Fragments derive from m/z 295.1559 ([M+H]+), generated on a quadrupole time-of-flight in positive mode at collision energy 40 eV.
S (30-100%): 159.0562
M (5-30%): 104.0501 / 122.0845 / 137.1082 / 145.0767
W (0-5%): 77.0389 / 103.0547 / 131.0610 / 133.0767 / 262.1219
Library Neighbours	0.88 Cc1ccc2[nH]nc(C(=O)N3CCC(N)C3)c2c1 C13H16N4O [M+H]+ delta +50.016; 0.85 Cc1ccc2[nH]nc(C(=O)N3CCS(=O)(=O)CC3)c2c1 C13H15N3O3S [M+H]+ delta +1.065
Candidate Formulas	C14H27FOS2 (-0.4 ppm), C17H18N4O (+1.9 ppm), C14H19FN4O2 (-2.0 ppm), C16H23ClN2O (-4.3 ppm), C14H24F2O2S (+7.2 ppm); 22 CHNOPSFCl formulas within 10 ppm
Formula	C17H18N4O
Fragments	262.1219 C16H14N4+, 159.0562 C9H7N2O+, 145.0767 C9H9N2+, 137.1082 C8H13N2+, 131.0610 C8H7N2+, 122.0845 C7H10N2+, 104.0501 C7H6N+
Diagnostic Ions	77.0389 = phenyl
Smiles	Cc1ccc2[nH]nc(C(=O)Nc3ccccc3N(C)C)c2c1
